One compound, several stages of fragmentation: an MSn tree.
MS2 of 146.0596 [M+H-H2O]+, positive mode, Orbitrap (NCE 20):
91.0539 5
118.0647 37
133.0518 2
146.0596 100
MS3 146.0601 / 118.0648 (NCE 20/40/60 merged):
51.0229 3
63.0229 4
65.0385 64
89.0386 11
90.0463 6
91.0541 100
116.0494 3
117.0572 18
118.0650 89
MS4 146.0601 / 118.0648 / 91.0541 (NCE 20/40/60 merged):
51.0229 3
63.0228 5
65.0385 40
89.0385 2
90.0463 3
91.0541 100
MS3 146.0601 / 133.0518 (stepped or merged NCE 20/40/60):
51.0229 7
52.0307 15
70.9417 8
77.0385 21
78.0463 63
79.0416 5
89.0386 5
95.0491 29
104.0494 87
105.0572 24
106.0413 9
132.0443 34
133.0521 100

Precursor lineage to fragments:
C9H8NO+, minus CO gives C8H8N+, minus CHN gives C7H7+
C9H8NO+, minus CH gives C8H7NO+
Q: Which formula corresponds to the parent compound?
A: C9H9NO2
Q: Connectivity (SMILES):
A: O=C(O)c1cccc2c1NCC2
